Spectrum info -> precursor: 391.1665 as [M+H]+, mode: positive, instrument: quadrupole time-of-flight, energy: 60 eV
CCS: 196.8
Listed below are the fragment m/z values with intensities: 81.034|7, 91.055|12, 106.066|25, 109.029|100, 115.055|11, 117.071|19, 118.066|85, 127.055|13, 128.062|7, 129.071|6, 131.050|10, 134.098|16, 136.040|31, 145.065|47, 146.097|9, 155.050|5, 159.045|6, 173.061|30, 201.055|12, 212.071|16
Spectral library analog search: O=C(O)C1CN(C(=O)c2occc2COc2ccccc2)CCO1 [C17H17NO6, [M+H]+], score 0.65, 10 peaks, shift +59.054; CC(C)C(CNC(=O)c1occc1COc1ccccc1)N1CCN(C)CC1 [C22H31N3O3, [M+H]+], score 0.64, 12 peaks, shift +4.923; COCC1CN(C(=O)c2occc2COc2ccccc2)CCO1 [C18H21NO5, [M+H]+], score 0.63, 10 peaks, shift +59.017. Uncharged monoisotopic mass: 390.1580. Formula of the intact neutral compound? C23H22N2O4. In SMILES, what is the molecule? O=C(NCC(=O)N1CCCc2ccccc21)c1occc1COc1ccccc1.
